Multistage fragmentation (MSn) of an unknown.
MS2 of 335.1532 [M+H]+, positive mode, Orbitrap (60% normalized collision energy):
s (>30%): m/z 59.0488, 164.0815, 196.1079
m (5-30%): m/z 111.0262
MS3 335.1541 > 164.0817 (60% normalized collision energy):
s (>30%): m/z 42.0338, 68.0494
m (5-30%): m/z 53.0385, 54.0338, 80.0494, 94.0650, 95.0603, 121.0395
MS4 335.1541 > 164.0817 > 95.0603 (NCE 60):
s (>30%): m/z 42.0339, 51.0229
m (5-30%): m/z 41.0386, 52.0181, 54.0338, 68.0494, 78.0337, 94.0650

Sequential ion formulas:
C16H23N4O2S+ -(C8H13NOS)-> C8H10N3O+ -(C3H3NO)-> C5H7N2+
MolecularFormula: C16H22N4O2S. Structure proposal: COCCn1nc(C)c(NC(=O)N2CCc3sccc3C2)c1C.
